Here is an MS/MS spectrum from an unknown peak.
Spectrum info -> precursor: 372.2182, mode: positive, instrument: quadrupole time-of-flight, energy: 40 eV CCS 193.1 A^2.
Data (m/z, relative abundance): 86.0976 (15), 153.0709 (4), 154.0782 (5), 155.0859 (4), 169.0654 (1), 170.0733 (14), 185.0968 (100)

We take [M+H]+, so the intact neutral weighs 372.2182 - 1.0073 = 371.2109 Da.
Considering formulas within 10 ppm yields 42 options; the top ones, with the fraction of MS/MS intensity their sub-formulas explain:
C20H26FN5O -3.3 ppm, 86%
C22H29NO4 +3.4 ppm, 86%
C12H28ClF2N9 -4.0 ppm, 83%
C12H27F2N7O4 +4.5 ppm, 72%
Tie-break: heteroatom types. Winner C22H29NO4 (+3.4 ppm, RDBE 9); runner-up C20H26FN5O needs more element kinds.
Major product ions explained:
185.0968 C13H13O+, loss of C9H17NO3
170.0733 C12H10O+, loss of C10H20NO3
154.0782 C12H10+, loss of C10H20NO4
153.0709 C12H9+, loss of C10H21NO4
86.0976 C5H12N+, loss of C17H18O4
Result: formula C22H29NO4, SMILES CCOC(=O)C(NC(=O)C(C)c1ccc2cc(OC)ccc2c1)C(C)(C)C
